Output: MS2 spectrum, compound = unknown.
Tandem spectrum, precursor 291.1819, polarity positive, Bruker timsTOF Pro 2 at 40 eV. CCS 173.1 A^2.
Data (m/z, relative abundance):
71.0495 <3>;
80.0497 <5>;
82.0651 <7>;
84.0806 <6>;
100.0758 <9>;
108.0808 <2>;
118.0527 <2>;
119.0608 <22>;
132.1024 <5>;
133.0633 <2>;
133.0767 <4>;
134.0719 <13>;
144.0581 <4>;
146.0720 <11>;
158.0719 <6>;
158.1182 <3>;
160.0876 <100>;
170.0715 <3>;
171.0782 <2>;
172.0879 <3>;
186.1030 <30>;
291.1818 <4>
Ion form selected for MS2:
[M+H]+
Formula:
C15H22N4O2
Identify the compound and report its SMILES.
N1(c2nc3ccccc3[nH]2)CCN(CC(O)COC)CC1
